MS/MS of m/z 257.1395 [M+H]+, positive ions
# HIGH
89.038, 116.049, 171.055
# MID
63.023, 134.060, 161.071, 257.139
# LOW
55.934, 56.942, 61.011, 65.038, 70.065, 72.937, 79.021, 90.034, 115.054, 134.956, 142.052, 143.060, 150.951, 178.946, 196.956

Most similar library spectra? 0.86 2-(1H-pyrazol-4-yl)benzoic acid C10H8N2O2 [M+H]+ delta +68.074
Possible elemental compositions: C14H16N4O (-0.7 ppm), C9H16F4N4 (+4.3 ppm), C13H20O5 (+4.5 ppm); 6 CHNOPSFCl formulas within 5 ppm
Anyone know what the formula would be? C14H16N4O
Assign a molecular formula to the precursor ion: C14H17N4O+
What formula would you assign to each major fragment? 171.055 C10H7N2O+, 161.071 C9H9N2O+, 134.060 C8H8NO+, 116.049 C8H6N+, 89.038 C7H5+
From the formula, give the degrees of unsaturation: 9
2D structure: NC1CCN(C(=O)c2ccc(-c3cn[nH]c3)cc2)C1
MS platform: Orbitrap ID-X, MSn scans merged into one pseudo-MS2
Collision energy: merged NCE 20/30/40/60
